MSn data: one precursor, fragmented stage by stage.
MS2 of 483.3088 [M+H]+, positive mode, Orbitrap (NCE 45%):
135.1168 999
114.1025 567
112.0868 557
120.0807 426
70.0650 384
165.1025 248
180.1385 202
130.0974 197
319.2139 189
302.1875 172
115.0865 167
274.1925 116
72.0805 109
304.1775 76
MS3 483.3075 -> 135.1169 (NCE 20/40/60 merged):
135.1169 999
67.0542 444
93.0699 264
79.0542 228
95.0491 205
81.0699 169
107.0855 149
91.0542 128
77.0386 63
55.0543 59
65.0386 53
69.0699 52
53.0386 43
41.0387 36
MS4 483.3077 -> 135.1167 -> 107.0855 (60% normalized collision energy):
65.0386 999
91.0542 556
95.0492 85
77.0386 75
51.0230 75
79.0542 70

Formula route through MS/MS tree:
C26H39N6O3+ -(C16H24N6O3)-> C10H15+ -(C2H4)-> C8H11+
{"formula": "C26H38N6O3", "smiles": "O=C(NC(Cc1ccccc1)C(N)=O)C(CCCN=C(N)N)NC(=O)C12CC3CC(CC(C3)C1)C2"}
